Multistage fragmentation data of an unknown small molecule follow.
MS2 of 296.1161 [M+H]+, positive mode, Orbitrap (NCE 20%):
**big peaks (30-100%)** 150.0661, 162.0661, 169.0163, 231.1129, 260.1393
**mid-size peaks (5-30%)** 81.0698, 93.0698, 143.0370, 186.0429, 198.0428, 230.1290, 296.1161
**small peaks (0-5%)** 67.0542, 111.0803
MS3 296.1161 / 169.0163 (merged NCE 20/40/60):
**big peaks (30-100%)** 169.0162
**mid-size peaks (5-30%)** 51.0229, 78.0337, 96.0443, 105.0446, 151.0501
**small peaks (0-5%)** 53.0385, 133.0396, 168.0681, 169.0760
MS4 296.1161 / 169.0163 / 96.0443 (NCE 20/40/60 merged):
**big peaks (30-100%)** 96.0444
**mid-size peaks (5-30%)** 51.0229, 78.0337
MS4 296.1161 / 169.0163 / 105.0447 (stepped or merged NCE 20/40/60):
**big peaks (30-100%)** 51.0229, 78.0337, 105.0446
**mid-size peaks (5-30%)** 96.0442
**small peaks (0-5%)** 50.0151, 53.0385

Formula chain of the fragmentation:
C14H19ClN3O2+, minus C7H13NO gives C7H6ClN2O+, minus C2ClN gives C5H6NO+
C14H19ClN3O2+, minus C7H13NO gives C7H6ClN2O+, minus CHClO gives C6H5N2+
Formula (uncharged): C14H18ClN3O2
Tentative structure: Cc1c(Cl)cncc1NC(=O)N1CCC12CCOCC2
